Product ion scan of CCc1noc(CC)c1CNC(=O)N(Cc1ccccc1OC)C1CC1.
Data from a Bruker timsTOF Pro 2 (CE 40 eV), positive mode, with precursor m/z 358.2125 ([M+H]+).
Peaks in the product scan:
<peaks>
m/z 91.055 (863) [C7H7+]
m/z 93.070 (145) [C7H9+]
m/z 110.061 (31) [C6H8NO+]
m/z 121.065 (1000) [C8H9O+]
</peaks>
